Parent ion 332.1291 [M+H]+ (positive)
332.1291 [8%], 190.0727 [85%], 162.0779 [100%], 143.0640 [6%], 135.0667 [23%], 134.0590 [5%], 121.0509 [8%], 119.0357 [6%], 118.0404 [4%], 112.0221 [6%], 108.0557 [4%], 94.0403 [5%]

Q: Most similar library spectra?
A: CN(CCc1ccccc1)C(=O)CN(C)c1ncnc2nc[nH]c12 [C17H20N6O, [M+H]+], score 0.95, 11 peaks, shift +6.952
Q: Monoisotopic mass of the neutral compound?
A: 331.1215
Q: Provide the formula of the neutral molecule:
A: C14H17N7OS
Q: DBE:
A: 10
Q: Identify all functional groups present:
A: amide, imidazole, thiazole, pyrimidine
Q: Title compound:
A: N-methyl-2-[methyl(7H-purin-6-yl)amino]-N-[(2-methyl-1,3-thiazol-4-yl)methyl]acetamide
Q: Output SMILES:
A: Cc1nc(CN(C)C(=O)CN(C)c2ncnc3nc[nH]c23)cs1
Q: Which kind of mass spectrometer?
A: Bruker timsTOF Pro 2
Q: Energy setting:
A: stepped 20/40/60 eV
Q: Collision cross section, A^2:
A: 171.1
